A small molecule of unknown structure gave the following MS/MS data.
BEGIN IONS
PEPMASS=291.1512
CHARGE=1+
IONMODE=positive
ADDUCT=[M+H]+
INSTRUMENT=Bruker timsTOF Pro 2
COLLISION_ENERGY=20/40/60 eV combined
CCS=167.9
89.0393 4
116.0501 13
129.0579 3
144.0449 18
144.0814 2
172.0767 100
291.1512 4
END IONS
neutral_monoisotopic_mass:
290.1431
Q: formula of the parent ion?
C16H20FN2O2+
Assign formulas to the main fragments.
144.0449 C9H6NO+; 116.0501 C5H7FNO+; 89.0393 C4H6FO+
What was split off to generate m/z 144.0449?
C7H14FNO
Formula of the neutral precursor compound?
C16H19FN2O2
double_bond_equivalents:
8
Translate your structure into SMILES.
CCn1cc(C(=O)N2CC(F)CC2CO)c2ccccc21
